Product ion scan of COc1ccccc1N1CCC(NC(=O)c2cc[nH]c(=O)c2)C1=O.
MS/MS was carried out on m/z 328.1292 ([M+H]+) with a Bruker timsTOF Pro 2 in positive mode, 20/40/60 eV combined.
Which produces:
120.0453 [32%], 121.0526 [27%], 130.0660 [18%], 136.0766 [33%], 162.0921 [45%], 190.0872 [100%], 310.1188 [22%], 328.1297 [73%]
